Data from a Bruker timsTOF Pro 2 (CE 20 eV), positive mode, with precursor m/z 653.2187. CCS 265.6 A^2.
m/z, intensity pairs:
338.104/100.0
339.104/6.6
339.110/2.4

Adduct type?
[2M+Na]+
Elemental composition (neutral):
C17H18ClN3O
